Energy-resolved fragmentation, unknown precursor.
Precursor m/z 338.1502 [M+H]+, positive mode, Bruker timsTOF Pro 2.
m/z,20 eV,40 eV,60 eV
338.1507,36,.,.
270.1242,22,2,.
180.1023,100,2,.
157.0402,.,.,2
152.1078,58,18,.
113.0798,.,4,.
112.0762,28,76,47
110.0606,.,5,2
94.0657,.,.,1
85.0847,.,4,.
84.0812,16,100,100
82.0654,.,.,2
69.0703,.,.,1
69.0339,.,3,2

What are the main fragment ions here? 270.1242 C15H16N3O2+; 152.1078 C9H14NO+; 112.0762 C6H10NO+; 84.0812 C5H10N+. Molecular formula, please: C19H19N3O3. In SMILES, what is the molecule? O=C(C1CC1)N1CCCC(c2nc(-c3cc4ccccc4o3)no2)C1. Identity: 3-[3-(1-benzofuran-2-yl)-1,2,4-oxadiazol-5-yl]-1-cyclopropanecarbonylpiperidine.
